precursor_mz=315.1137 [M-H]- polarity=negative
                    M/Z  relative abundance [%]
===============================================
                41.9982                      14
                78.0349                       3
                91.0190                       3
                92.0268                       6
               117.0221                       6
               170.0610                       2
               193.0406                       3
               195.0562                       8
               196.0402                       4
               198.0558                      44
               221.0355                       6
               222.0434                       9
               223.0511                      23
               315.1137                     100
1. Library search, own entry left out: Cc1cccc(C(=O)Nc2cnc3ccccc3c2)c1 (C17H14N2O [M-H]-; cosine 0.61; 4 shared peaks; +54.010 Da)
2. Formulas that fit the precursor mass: C20H16N2O2 (-0.6 ppm), C17H20ClF3 (+1.3 ppm), C13H21F4O2P (-1.7 ppm); 28 CHNOPSFCl formulas within 5 ppm
3. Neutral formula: C20H16N2O2
4. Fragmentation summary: 223.0511 C13H7N2O2-; 195.0562 C12H7N2O-; 117.0221 C7H3NO-; 41.9982 CNO-
5. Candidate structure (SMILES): Cc1cccc(C(=O)Nc2ccc(C(=O)c3ccncc3)cc2)c1
6. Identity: N-(4-isonicotinoylphenyl)-3-methylbenzamide
7. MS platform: Orbitrap ID-X, MSn scans merged into one pseudo-MS2
8. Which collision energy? NCE 20/40/60 merged
